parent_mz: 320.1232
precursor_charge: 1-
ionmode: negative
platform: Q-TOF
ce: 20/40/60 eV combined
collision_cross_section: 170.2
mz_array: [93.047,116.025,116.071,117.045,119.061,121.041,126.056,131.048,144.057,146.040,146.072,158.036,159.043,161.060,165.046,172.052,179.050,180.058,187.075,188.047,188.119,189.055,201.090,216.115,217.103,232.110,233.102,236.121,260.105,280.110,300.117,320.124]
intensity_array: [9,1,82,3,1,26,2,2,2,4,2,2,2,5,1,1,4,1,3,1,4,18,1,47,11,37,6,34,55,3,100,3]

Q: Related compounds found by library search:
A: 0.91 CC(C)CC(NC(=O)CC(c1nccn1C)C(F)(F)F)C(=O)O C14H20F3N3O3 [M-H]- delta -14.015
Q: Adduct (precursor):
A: [M-H]-
Q: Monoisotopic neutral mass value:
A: 321.1300
Q: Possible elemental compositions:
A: C13H18F3N3O3 (+1.4 ppm), C10H23Cl2F2N5 (+1.9 ppm), C13H24ClN3O2S (+8.4 ppm); 42 CHNOPSFCl formulas within 10 ppm
Q: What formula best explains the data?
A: C13H18F3N3O3
Q: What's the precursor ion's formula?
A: C13H17F3N3O3-
Q: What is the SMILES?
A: CCCC(NC(=O)CC(c1nccn1C)C(F)(F)F)C(=O)O
